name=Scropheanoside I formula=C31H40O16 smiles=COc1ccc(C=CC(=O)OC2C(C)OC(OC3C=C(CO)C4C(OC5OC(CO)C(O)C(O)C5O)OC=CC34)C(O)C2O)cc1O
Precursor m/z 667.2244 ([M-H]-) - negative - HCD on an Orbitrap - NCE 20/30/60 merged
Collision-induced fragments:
strong (>30%): 134.0372 165.0558 193.0504 235.0607 279.0865
medium (5-30%): 59.0136 71.0137 89.0244 101.0245 119.0350 119.0501 133.0294 135.0451 147.0450 149.0609 177.0192 178.0271 192.0426 207.0659 220.0374
